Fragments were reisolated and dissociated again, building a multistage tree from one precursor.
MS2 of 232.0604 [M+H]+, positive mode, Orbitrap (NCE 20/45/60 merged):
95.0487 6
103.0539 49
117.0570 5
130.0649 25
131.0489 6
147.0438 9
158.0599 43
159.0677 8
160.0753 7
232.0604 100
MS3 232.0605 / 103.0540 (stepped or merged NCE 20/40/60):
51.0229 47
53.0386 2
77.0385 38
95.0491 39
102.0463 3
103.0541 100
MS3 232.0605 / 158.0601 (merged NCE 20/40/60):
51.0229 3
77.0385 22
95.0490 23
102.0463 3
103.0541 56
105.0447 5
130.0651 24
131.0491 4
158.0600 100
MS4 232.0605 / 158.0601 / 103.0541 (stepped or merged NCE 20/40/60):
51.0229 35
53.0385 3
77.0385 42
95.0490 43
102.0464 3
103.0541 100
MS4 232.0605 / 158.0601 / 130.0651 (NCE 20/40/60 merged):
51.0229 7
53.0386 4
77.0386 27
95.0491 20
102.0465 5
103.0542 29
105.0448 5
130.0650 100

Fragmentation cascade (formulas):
C12H10NO4+, minus C4H3NO4 gives C8H7+
C12H10NO4+, minus C2H2O3 gives C10H8NO+, minus C2HNO gives C8H7+
C12H10NO4+, minus C2H2O3 gives C10H8NO+, minus CO gives C9H8N+
Formula	C12H9NO4
Smiles	C1COc2ccc(-c3cc(C(=O)O)no3)cc21
